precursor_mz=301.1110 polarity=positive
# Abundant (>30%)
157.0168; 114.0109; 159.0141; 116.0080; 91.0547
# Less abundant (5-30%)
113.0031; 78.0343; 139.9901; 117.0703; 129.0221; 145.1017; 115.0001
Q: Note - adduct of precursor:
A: [M+H]+
Q: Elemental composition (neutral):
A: C17H17ClN2O
Q: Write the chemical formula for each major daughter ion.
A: 157.0168 C6H6ClN2O+, 145.1017 C11H13+, 139.9901 C6H3ClNO+, 129.0221 C5H6ClN2+, 117.0703 C9H9+, 114.0109 C5H5ClN+, 91.0547 C7H7+, 78.0343 C5H4N+
Q: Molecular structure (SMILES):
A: O=C(NC(Cc1ccccc1)C1CC1)c1ccncc1Cl
Q: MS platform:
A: Bruker timsTOF Pro 2
Q: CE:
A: 40 eV
Q: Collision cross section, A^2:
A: 173.2
